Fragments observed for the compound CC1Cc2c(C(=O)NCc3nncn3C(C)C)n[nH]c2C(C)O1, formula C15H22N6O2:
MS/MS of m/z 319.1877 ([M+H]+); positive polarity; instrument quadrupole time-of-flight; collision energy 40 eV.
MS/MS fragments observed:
strong (>30%): 179.082 [C9H11N2O2+] 135.056 [C7H7N2O+]
medium (5-30%): 178.098 [C9H12N3O+]
weak (<5%): 99.067 [C3H7N4+] 141.114 [C6H13N4+] 82.041 [C3H4N3+] 161.072 [C9H9N2O+] 259.131 [C12H15N6O+]
Ion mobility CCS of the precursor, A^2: 182.9
